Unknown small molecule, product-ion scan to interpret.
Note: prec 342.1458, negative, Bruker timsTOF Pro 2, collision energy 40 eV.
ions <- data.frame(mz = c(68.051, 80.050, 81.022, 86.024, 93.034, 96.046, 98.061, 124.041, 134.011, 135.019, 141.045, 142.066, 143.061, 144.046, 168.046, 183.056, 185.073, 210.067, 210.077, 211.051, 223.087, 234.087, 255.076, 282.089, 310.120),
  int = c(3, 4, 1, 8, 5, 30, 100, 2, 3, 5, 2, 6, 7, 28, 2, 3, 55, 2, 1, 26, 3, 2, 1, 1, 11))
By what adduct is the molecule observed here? [M-H]-
Suggest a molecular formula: C18H21N3O4
Translate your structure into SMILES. COCC1COCCN1C(=O)Nc1ccnc(Oc2ccccc2)c1
What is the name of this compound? 3-(methoxymethyl)-N-(2-phenoxypyridin-4-yl)morpholine-4-carboxamide
